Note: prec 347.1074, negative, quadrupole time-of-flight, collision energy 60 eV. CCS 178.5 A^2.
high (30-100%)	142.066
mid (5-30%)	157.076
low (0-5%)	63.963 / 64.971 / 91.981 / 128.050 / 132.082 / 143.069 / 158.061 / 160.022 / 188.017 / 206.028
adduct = [M-H]-
neutral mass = 348.1144
candidate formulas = C17H20N2O4S (+0.9 ppm), C11H26Cl2N4O2S (-1.9 ppm), C13H24F3O3PS (+3.1 ppm), C10H17FN8O3S (+5.3 ppm), C14H22Cl2N4O2 (+7.7 ppm); 90 CHNOPSFCl formulas within 10 ppm
formula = C17H20N2O4S
fragments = 206.028 C10H8NO2S-, 160.022 C9H6NS-, 142.066 C10H8N-
groups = carboxylic acid, sulfonamide, benzene ring, pyridine, pyrrolidine
smiles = CCC1C(C(=O)O)CCN1S(=O)(=O)c1c(C)ccc2ncccc12
